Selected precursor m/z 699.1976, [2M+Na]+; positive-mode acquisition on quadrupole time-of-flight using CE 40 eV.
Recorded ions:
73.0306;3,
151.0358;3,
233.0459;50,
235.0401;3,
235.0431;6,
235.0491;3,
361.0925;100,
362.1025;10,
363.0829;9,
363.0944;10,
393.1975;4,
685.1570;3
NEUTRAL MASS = 338.1033
PRECURSOR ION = C32H38Cl2N4NaO8+
FORMULA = C16H19ClN2O4
SMILES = CC(C)(CC(=O)N1CCNC(=O)C1c1ccccc1Cl)C(=O)O
